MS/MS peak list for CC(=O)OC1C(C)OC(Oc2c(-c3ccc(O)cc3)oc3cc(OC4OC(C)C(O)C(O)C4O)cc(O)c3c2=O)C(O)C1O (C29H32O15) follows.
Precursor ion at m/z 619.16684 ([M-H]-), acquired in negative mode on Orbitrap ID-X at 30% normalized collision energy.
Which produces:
283.02319 11.4 (C15H7O6-)
285.03906 100.0 (C15H9O6-)
430.08957 29.1 (C21H18O10-)
431.09701 43.8 (C21H19O10-)
